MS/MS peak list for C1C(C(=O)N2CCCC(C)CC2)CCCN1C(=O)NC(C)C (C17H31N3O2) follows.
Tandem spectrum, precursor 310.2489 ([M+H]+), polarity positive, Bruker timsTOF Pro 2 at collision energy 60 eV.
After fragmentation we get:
TALL, > 30 %: 84.081	114.128 | MEDIUM, 5–30 %: 95.086	97.102	98.097	112.112	126.128	140.108
CCS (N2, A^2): 180.0
